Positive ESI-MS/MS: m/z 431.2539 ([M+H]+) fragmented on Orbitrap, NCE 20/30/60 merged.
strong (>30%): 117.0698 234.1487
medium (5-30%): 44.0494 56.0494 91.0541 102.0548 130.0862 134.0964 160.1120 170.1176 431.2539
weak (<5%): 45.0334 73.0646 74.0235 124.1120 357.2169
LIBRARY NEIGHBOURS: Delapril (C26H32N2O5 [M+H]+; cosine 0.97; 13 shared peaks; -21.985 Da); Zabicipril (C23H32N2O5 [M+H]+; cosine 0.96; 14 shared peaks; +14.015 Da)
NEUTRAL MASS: 430.2468
FORMULA: C24H34N2O5
FRAGMENTS: 234.1487 C14H20NO2+; 170.1176 C9H16NO2+; 160.1120 C11H14N+; 130.0862 C6H12NO2+; 117.0698 C9H9+; 102.0548 C4H8NO2+; 91.0541 C7H7+; 56.0494 C3H6N+
SMILES: C(C)OC(=O)C(CCc1ccccc1)NC(C)C(=O)N1C(C(=O)O)CC2CCCCC21
NAME: trandolapril
